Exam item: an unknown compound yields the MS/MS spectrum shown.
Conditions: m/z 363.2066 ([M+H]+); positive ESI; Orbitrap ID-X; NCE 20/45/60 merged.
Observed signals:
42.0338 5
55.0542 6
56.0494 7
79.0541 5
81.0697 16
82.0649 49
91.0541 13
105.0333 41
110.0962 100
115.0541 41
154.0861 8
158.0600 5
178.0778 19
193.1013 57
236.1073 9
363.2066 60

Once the [M+H]+ adduct is accounted for, M = 363.2066 - 1.0073 = 362.1993 Da.
21 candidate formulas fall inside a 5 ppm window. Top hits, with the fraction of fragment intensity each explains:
C23H26N2O2 -0.3 ppm, 100%
C14H28FN6O2P -0.6 ppm, 88%
C16H23FN8O +4.0 ppm, 96%
The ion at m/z 154.0861 discriminates the candidates: C23H26N2O2 gives C8H12NO2+, while C16H23FN8O offers no subformula.
The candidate C23H26N2O2 wins on explained fragment intensity; error -0.3 ppm, RDBE 12.
Identify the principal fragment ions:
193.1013 C15H13+, loss of C8H14N2O2
178.0778 C14H10+, loss of C9H17N2O2
115.0541 C9H7+, loss of C14H20N2O2
110.0962 C7H12N+, loss of C16H15NO2
82.0649 C5H8N+, loss of C18H19NO2
Substructure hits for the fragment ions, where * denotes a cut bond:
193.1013 *CCc1ccccc1C(*)c1ccccc1
178.0778 *Cc1ccccc1C(*)c1ccccc1
110.0962 *C1CN2CCC1CC2
82.0649 *C1CCN(*)CC1
Our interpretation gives Solifenacin (C23H26N2O2): O=C(OC1CN2CCC1CC2)N1CCc2ccccc2C1c1ccccc1
The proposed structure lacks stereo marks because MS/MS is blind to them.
